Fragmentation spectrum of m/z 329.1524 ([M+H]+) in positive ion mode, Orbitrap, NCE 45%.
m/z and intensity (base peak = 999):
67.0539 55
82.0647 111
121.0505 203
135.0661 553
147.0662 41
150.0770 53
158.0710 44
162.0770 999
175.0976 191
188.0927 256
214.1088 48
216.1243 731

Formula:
C16H17FN6O
What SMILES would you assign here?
Cc1nnc2c(N3CCC(COc4ccc(F)cn4)C3)nccn12
